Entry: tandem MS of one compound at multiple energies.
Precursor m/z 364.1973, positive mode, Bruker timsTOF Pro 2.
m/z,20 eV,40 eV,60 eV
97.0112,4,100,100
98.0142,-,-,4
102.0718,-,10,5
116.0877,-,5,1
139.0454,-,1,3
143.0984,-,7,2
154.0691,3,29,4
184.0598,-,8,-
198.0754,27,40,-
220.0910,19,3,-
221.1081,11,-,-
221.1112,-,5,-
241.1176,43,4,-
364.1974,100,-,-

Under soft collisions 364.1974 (C18H27FN5S+) leads; under hard collisions 97.0112 (C5H5S+) leads.
How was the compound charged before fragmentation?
[M+H]+
Top-ranked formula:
C18H26FN5S
Can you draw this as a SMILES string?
c1(C2CC2)nnc(CN(C)CC2CC(F)CN2Cc2cccs2)n1C
